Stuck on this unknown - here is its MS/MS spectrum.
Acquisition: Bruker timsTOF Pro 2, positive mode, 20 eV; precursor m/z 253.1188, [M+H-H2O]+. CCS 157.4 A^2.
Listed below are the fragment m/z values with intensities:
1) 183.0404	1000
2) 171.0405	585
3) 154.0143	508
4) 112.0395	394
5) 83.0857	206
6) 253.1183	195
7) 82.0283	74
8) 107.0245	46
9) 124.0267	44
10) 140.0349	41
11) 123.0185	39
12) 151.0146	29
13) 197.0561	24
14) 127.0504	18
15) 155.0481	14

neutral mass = 270.1216
precursor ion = C12H17N2O4+
formula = C12H18N2O5
smiles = CCC(C)C(O)CNC(=O)c1cc(C(=O)OC)on1
